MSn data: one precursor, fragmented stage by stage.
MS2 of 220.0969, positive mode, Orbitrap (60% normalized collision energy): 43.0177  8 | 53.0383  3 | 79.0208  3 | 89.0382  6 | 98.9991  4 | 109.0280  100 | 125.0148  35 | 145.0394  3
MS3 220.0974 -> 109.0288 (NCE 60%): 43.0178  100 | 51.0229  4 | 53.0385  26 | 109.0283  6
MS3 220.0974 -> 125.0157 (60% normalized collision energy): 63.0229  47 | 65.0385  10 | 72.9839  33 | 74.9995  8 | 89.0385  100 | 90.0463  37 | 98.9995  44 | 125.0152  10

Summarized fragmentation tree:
C12H14NO3+ -(C6H9NO)-> C6H5O2+
1. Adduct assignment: [M+H-H2O]+
2. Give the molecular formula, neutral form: C12H15NO4
3. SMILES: Cc1occc1C(=O)NC1(C(=O)O)CCCC1
